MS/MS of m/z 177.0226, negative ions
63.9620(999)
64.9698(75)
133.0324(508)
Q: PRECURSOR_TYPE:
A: [M-H]-
Q: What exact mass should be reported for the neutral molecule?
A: 178.0300
Q: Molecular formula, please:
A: C6H10O4S
Q: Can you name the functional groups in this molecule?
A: carboxylic acid; sulfone
Q: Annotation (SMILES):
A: O=C(O)C1CCCS(=O)(=O)C1
Q: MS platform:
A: Orbitrap ID-X
Q: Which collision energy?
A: NCE 30%
